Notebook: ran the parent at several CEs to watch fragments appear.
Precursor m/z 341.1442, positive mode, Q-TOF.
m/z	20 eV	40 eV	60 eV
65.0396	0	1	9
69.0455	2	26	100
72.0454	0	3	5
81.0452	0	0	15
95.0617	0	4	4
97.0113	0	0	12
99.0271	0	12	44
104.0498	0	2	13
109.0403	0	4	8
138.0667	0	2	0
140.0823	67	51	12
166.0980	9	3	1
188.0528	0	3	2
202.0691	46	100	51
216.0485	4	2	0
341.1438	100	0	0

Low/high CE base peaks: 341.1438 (C18H21N4OS+) / 69.0455 (C3H5N2+).
- In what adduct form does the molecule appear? [M+H]+
- MolecularFormula: C18H20N4OS
- Connectivity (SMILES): Cc1nc(-c2ccccc2)sc1C(C)N(C)C(=O)Cn1ccnc1
